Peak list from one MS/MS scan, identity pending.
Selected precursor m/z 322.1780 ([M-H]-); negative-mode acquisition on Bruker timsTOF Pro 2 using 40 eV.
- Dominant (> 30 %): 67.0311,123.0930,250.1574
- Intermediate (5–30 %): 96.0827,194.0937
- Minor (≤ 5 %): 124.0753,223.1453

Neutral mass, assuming [M-H]-: 322.1780 + 1.0073 = 323.1853 Da.
Accurate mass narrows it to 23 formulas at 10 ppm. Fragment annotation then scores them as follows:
C9H25N9O2S +0.3 ppm, 95%
C16H25N3O4 +2.4 ppm, 100%
C14H30NO5P -2.7 ppm, 100%
C14H27F2N3OS +3.1 ppm, 98%
C14H22FN7O -5.3 ppm, 100%
Tie-break: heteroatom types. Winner C16H25N3O4 (+2.4 ppm, RDBE 6); runner-up C14H30NO5P needs more element kinds.
Candidate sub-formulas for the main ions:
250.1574 C13H20N3O2-, loss of C3H4O2
194.0937 C9H12N3O2-, loss of C7H12O2
123.0930 C7H11N2-, loss of C9H13NO4
96.0827 C6H10N-, loss of C10H14N2O4
67.0311 C3H3N2-, loss of C13H21NO4
Observed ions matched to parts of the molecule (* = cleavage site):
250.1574 *N(C(=O)c1cnn(C(C)(C)C)c1)C1CCOCC1
194.0937 *N(C(=O)c1cnn(*)c1)C1CCOCC1
123.0930 *c1cnn(C(C)(C)C)c1
67.0311 *c1cnn(*)c1
Structure: CC(C)(C)n1cc(C(=O)N(CCC(=O)O)C2CCOCC2)cn1 (C16H25N3O4).
